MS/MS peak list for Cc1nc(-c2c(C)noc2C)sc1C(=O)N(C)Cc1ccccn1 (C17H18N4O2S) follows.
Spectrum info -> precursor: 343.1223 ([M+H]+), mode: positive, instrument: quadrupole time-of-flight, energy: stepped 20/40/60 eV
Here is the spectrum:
strong [above 30% of base peak]: 221.0387 [C10H9N2O2S+]
medium [5-30%]: 149.0720 [C8H9N2O+], 151.0333 [C7H7N2S+], 179.0282 [C8H7N2OS+], 193.0439 [C9H9N2OS+], 343.1228 [C17H19N4O2S+]
weak [below 5%]: 92.0506 [C6H6N+], 107.0614 [C6H7N2+], 110.0067 [C5H4NS+], 152.0247
Collision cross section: 186.4
